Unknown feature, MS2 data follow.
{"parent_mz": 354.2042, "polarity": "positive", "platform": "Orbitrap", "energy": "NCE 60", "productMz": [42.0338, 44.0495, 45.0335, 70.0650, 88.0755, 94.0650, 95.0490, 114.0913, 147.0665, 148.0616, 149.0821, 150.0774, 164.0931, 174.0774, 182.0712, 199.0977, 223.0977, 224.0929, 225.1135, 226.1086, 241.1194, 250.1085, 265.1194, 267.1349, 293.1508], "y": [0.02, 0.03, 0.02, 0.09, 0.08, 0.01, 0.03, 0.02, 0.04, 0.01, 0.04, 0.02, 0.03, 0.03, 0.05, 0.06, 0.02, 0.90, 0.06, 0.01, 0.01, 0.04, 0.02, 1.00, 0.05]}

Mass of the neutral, [M+H]+ basis: 354.2042 - 1.0073 = 353.1969 Da
My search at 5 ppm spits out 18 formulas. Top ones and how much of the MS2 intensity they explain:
C18H23N7O +1.5 ppm, 100%
C14H28FN3O6 +2.0 ppm, 91%
C10H27N9O3S +3.3 ppm, 94%
Formula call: C18H23N7O | +1.5 ppm | RDBE 11
Fragment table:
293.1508 C16H17N6+, loss of C2H7NO
267.1349 C14H15N6+, loss of C4H9NO
224.0929 C12H10N5+, loss of C6H14N2O
88.0755 C4H10NO+, loss of C14H14N6
70.0650 C4H8N+, loss of C14H16N6O
Structure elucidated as Cn1ncc2c(Nc3ccccc3)nc(N3CCN(CCO)CC3)nc21; its formula is C18H23N7O.
